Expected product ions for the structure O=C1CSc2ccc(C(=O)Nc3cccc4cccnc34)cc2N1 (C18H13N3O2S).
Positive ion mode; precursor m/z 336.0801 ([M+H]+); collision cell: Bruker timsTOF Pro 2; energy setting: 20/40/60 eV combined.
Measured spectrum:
strong (>30%): 122.0065 [C6H4NS+] 192.0120 [C9H6NO2S+]
medium (5-30%): 164.0170 [C8H6NOS+] 194.0094 318.0702 [C18H12N3OS+] 336.0808 [C18H14N3O2S+]
weak (<5%): 94.9954 136.0222 [C7H6NS+]
CCS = 180.6
